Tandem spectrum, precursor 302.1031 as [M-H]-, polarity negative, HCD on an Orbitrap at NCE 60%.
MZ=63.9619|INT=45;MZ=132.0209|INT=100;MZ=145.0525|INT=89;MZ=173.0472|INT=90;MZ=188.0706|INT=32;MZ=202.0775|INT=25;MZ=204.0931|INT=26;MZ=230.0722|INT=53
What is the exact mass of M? 303.1107. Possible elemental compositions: C16H17NO5 (-1.0 ppm), C9H17N7O3S (-3.2 ppm), C11H20F3NO3S (-4.0 ppm), C9H14FN7O4 (+4.1 ppm), C9H14F5N5O (-4.9 ppm); 20 CHNOPSFCl formulas within 5 ppm. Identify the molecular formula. C16H17NO5. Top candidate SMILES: CCOC(=O)c1c(O)cc(=O)n(-c2ccc(OC)cc2)c1C.
